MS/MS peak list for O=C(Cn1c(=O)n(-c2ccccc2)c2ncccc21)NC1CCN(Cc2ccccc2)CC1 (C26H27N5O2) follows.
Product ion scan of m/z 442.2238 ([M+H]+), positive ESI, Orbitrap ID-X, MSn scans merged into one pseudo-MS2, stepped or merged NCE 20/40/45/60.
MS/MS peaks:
≤ 5 %: 63.023 286.134 | 5–30 %: 51.023 82.065 174.128 196.087 314.129 | > 30 %: 65.038 78.034 91.054 224.082 442.223
